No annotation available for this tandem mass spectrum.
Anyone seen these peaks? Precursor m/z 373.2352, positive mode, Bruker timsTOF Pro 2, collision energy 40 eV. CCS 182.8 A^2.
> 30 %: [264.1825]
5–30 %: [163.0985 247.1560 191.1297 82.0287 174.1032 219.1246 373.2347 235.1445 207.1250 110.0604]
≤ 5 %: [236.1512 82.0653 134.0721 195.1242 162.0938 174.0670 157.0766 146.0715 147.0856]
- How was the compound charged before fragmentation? [M+H]+
- What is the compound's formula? C19H28N6O2
- Annotation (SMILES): c1(C(=O)N(C)C)nc(C)c(C)c(N2CCC(NCc3conc3CC)C2)n1
